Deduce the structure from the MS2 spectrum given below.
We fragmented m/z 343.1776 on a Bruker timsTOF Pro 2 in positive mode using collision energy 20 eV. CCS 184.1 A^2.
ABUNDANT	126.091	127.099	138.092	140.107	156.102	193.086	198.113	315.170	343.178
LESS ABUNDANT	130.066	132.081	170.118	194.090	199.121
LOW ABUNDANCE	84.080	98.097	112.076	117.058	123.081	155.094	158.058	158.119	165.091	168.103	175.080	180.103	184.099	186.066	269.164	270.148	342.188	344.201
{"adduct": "[M+H]+", "formula": "C18H22N4O3", "smiles": "O=C(O)CCC1CCCCN1C(=O)Cn1cc(-c2ccccc2)nn1"}
